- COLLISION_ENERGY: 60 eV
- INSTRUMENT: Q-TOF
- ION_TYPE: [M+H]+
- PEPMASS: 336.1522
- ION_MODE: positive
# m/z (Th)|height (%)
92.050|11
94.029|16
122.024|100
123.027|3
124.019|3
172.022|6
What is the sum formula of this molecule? C17H19F2N3O2
Structure, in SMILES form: CC(C)(C)N(Cc1ccccn1)C(=O)c1ccc(OC(F)F)nc1
State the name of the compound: N-tert-butyl-6-(difluoromethoxy)-N-[(pyridin-2-yl)methyl]pyridine-3-carboxamide
